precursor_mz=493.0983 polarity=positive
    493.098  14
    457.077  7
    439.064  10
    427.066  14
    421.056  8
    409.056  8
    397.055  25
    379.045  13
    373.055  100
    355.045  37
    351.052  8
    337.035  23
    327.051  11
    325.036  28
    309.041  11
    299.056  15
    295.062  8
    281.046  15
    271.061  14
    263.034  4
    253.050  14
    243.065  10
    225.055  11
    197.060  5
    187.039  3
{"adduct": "[M+H]+", "formula": "C22H20O13", "class": "Benzenoids / Anthracenes", "name": "Carminic acid", "smiles": "Cc1c(C(=O)O)c(O)cc2c1C(=O)c1c(O)c(C3OC(CO)C(O)C(O)C3O)c(O)c(O)c1C2=O", "instrument": "Orbitrap ID-X, MSn scans merged into one pseudo-MS2", "collision_energy": "NCE 15/20/40/60 merged"}
